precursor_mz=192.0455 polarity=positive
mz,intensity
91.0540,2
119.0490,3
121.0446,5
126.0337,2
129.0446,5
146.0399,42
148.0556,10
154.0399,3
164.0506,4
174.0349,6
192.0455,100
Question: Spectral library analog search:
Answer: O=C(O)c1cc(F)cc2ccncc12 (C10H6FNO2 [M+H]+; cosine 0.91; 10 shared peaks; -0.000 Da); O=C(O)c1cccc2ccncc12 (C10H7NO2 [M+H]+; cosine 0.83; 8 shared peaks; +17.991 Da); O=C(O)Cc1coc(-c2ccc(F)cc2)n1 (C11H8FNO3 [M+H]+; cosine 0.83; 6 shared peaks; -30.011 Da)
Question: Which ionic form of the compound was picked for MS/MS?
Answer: [M+H]+
Question: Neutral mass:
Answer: 191.0383
Question: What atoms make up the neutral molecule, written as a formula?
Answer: C10H6FNO2
Question: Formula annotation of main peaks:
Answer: 174.0349 C10H5FNO+, 148.0556 C9H7FN+, 146.0399 C9H5FN+
Question: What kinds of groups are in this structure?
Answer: carboxylic acid; benzene ring; pyridine; aryl fluoride
Question: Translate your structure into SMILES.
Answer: O=C(O)c1ccc(F)c2ccncc12
Question: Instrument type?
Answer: Orbitrap ID-X
Question: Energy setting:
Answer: NCE 20/60 merged
